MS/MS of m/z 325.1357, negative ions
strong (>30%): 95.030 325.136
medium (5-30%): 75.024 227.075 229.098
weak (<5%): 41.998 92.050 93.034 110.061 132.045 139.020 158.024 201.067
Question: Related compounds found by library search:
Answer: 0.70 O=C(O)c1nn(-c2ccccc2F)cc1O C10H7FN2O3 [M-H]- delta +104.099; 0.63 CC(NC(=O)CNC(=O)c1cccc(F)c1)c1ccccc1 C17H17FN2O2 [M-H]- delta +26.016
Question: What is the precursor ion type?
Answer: [M-H]-
Question: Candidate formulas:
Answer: C19H19FN2O2 (-0.2 ppm), C14H19F5N2O (+3.7 ppm), C12H16F2N8O (+4.5 ppm); 22 CHNOPSFCl formulas within 5 ppm
Question: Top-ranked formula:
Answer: C19H19FN2O2
Question: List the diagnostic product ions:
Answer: 41.998 = cyanate
Question: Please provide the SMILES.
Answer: O=C(Nc1ccc(CC(=O)N2CCCC2)cc1)c1cccc(F)c1
Question: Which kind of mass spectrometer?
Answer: Orbitrap ID-X
Question: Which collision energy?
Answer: NCE 20/45/60 merged
